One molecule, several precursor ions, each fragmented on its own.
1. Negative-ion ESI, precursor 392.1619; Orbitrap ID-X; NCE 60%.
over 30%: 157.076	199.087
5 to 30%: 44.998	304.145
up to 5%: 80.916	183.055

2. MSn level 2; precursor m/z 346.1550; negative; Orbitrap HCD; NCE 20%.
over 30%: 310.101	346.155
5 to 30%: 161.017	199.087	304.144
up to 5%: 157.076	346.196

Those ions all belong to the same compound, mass 347.1637 from 392.1619 as [M+HCOO]-; 347.1623 from 346.1550 as [M-H]-.
What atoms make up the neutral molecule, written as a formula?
C21H21N3O2
Which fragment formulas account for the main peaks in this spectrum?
from the [M+HCOO]- precursor, 304.145 C19H18N3O-
Give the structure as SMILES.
CC(=O)Nc1cc(C(=O)NC(C)c2ccccc2)c2ccc(C)nc2c1
Chemical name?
7-ACETAMIDO-2-METHYL-N-(1-PHENYLETHYL)QUINOLINE-5-CARBOXAMIDE
